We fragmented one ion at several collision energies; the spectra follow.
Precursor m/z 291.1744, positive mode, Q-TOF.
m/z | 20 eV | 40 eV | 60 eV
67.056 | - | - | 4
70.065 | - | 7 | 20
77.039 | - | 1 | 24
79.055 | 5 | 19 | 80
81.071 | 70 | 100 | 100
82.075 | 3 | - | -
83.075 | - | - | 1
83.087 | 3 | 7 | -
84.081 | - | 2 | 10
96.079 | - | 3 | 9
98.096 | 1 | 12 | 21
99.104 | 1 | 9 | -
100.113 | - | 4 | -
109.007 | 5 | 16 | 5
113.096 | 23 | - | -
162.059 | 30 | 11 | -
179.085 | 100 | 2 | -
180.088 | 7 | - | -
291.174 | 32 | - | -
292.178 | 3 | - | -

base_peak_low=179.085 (C6H15N2O2S+); base_peak_high=81.071 (C6H9+)
ADDUCT	[M+H]+
FRAGMENTS	179.085 C6H15N2O2S+; 162.059 C6H12NO2S+; 113.096 C7H13O+; 109.007 CH5N2O2S+; 98.096 C6H12N+; 81.071 C6H9+; 79.055 C6H7+; 77.039 C6H5+
FORMULA	C13H26N2O3S
SMILES	COC1CCC(NS(=O)(=O)N2CCCCCC2)CC1
